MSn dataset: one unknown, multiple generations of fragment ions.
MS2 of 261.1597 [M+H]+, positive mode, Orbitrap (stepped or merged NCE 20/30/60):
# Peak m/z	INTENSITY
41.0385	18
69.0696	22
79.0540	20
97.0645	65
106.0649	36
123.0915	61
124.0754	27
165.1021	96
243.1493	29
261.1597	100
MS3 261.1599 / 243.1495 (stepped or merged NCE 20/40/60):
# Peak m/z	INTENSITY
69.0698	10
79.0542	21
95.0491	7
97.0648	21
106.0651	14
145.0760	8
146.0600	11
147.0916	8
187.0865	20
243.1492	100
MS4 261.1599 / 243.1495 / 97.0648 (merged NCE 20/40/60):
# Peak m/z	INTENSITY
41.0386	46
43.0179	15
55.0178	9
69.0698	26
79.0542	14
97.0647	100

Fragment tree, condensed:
C15H21N2O2+, minus H2O gives C15H19N2O+, minus C9H10N2 gives C6H9O+
1. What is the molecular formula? C15H20N2O2
2. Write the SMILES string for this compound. CC(=O)Nc1cccc(NC(=O)C2CC2(C)C)c1C
